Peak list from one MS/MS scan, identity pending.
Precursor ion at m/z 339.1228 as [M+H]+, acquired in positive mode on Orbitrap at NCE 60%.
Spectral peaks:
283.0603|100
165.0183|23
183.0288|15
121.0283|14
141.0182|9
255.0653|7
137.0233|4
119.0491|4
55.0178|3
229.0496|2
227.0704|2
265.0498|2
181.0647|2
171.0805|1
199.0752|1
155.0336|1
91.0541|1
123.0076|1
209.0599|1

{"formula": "C20H18O5", "smiles": "CC(C)=CCc1c(O)cc2occ(-c3ccc(O)cc3)c(=O)c2c1O", "name": "Wighteone", "main_family": "Fabaceae"}
